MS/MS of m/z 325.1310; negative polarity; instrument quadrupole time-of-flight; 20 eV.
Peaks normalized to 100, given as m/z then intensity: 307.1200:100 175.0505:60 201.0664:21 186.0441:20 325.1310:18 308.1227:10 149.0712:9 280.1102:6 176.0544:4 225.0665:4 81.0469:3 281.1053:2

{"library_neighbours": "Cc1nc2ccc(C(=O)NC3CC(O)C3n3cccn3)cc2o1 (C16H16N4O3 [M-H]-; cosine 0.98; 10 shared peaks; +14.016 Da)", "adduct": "[M-H]-", "candidate_formulas": "C17H18N4O3 (+1.2 ppm), C14H25ClF2N2S (-3.8 ppm), C9H23ClN8OS (-6.5 ppm), C17H18F4N2 (-7.2 ppm); 46 CHNOPSFCl formulas within 10 ppm", "formula": "C17H18N4O3", "fragments": "307.1200 C17H15N4O2-, 280.1102 C16H14N3O2-, 225.0665 C13H9N2O2-, 201.0664 C11H9N2O2-, 186.0441 C10H6N2O2-, 175.0505 C9H7N2O2-, 149.0712 C8H9N2O-, 81.0469 C4H5N2-", "groups": "amide, alcohol, benzene ring, pyrazole", "name": "N-[(1S,2R,3R)-3-hydroxy-2-(4-methyl-1H-pyrazol-1-yl)cyclobutyl]-2-methyl-1,3-benzoxazole-6-carboxamide", "smiles": "Cc1cnn(C2C(O)CC2NC(=O)c2ccc3nc(C)oc3c2)c1"}
